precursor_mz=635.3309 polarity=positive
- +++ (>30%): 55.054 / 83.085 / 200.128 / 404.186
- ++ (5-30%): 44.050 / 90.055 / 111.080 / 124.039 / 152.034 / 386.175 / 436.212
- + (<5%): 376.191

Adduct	[M+H-H2O]+
Candidate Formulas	C28H53Cl2F3N4O5 (-0.5 ppm), C40H48N2O4S (+1.1 ppm), C36H48N2O9 (-2.7 ppm); 288 CHNOPSFCl formulas within 5 ppm
Formula	C36H48N2O9
Fragments	436.212 C26H30NO5+, 404.186 C25H26NO4+, 200.128 C10H18NO3+, 83.085 C6H11+, 55.054 C4H7+
Class	Carboxylic acids and derivatives
Name	Hydroxymycotrienin A
Smiles	COC1C=CC=CC=CCC(OC(=O)C(C)NC(=O)C2CCCCC2)C(C)C(O)C(C)=CCCC2=C(O)C(=O)C=C(NC(=O)C1)C2=O
Instrument	Orbitrap ID-X, MSn scans merged into one pseudo-MS2
Collision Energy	stepped or merged NCE 15/20/40/60
